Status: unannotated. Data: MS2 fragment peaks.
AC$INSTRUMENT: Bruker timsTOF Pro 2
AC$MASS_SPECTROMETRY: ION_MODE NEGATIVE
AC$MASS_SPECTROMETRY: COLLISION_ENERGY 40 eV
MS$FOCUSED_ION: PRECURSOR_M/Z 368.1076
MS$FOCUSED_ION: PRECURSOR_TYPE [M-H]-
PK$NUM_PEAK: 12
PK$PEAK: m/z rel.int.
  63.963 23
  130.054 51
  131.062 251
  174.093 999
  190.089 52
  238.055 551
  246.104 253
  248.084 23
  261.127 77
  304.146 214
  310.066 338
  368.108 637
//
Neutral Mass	369.1147
Precursor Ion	C19H18N3O3S-
Fragments	310.066 C16H12N3O2S-; 238.055 C11H12NO3S-; 174.093 C11H12NO-
Formula	C19H19N3O3S
Rdbe	12
Groups	amide, aniline nitrogen, sulfonamide, benzene ring, indole
Smiles	c12cc(S(=O)(=O)Nc3ccc4[nH]ccc4c3)ccc1N(C(C)=O)C(C)C2
